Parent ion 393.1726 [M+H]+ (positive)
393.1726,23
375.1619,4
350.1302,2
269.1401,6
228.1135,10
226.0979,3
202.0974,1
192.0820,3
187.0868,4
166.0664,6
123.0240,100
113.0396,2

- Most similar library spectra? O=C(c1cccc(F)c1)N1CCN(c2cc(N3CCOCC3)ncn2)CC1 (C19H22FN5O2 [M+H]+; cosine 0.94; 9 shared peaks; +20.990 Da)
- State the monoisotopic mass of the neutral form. 392.1649
- Deduce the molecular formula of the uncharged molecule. C22H21FN4O2
- Annotated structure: COc1ccc(-c2ccc(N3CCN(C(=O)c4cccc(F)c4)CC3)nn2)cc1
- Instrument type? Orbitrap ID-X
- Collision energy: 45% (normalized)
